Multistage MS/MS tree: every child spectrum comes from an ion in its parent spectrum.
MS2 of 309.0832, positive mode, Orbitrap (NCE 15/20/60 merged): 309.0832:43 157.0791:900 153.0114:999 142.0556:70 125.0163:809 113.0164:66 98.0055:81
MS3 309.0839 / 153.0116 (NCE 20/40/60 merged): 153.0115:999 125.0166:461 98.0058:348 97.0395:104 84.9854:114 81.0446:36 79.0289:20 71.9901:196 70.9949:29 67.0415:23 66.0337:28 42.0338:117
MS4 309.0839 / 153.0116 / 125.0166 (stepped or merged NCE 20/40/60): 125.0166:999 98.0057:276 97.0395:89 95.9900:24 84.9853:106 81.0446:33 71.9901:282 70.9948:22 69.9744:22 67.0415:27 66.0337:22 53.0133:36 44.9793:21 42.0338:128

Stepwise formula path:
C13H17N4OS2+, minus C7H12N2S gives C6H5N2OS+, minus CO gives C5H5N2S+
- What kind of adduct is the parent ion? [M+H]+
- Elemental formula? C13H16N4OS2
- Give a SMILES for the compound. CC(C)(C)c1csc(NC(=O)CSc2ncccn2)n1
